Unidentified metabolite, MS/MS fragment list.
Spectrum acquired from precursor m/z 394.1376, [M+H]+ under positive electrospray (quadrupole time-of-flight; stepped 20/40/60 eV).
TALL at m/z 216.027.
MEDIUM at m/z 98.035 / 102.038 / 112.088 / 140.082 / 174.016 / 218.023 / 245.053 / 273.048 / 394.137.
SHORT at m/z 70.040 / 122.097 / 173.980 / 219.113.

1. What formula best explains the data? C17H23N5O2S2
2. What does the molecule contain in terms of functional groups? amide; aniline nitrogen; thioether; benzene ring
3. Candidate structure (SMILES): Cc1cccc(C)c1NC(=O)CNC(=O)CSc1nnc(NC(C)C)s1
4. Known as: N-{[(2,6-dimethylphenyl)carbamoyl]methyl}-2-({5-[(propan-2-yl)amino]-1,3,4-thiadiazol-2-yl}sulfanyl)acetamide
